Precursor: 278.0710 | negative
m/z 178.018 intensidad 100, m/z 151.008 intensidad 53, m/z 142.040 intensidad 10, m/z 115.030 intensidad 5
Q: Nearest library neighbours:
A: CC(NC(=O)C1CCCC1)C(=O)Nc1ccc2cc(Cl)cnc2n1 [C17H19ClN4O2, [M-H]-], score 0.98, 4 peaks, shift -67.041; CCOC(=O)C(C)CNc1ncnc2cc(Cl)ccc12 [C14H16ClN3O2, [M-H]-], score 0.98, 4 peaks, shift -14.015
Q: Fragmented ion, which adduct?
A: [M-H]-
Q: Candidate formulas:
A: C8H11F2N5O4 (+1.3 ppm), C13H14ClN3O2 (+2.9 ppm), C19H9N3 (-4.9 ppm); 31 CHNOPSFCl formulas within 10 ppm
Q: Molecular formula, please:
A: C13H14ClN3O2
Q: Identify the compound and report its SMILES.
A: c1c(Cl)ccc2c(NCCC(=O)OCC)ncnc12
Q: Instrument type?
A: Bruker timsTOF Pro 2
Q: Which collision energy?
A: 40 eV
Q: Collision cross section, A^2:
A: 163.6
